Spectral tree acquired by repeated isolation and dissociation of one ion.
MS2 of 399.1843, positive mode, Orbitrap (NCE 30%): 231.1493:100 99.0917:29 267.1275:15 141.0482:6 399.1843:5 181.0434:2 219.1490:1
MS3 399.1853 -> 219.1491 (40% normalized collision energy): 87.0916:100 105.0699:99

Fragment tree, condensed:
C21H27N4O2S+ -(C8H8N2OS)-> C13H19N2O+
- Precursor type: [M+H]+
- Which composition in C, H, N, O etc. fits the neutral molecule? C21H26N4O2S
- Structure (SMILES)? Cc1ccc(CC(=O)N2CCN(CC(=O)Nc3nc4c(s3)CCC4)CC2)cc1
